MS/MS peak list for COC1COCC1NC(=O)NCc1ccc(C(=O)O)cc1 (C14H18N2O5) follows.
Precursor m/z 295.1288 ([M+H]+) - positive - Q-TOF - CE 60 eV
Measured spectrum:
69.0346	48
77.0395	286
79.0553	58
107.0498	999
135.0447	152
